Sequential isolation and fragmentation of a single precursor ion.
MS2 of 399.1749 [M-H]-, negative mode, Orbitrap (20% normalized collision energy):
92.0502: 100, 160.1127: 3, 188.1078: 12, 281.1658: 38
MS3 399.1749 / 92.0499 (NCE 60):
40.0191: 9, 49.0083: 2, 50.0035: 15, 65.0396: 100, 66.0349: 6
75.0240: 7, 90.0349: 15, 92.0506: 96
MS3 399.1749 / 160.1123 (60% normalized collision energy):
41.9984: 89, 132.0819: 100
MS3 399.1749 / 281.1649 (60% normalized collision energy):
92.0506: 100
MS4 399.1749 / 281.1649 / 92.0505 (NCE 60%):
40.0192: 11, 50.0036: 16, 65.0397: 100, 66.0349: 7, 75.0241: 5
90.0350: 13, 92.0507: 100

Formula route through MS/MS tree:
C22H27N2O3S-, minus C16H21NO3S gives C6H6N-
C22H27N2O3S-, minus C11H13NO3S gives C11H14N-
C22H27N2O3S-, minus C4H6O2S gives C18H21N2O-, minus C12H15NO gives C6H6N-
{"formula": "C22H28N2O3S", "smiles": "CC(C)(C)c1ccc(CN(C(=O)Nc2ccccc2)C2CCS(=O)(=O)C2)cc1", "name": "1-(4-tert-butylbenzyl)-1-(1,1-dioxidotetrahydrothiophen-3-yl)-3-phenylurea"}
